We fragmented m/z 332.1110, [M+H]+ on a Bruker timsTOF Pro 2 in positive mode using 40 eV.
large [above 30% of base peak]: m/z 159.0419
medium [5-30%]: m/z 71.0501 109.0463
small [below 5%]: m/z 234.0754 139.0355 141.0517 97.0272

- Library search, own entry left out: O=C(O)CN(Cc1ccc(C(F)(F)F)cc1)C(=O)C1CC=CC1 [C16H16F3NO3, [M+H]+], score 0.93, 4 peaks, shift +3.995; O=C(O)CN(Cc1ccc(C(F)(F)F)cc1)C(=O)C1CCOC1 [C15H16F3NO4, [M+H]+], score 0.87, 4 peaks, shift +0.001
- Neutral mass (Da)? 331.1031
- Formula: C15H16F3NO4
- Precursor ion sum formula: C15H17F3NO4+
- Connectivity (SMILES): O=C(O)CN(Cc1ccc(C(F)(F)F)cc1)C(=O)C1CCCO1
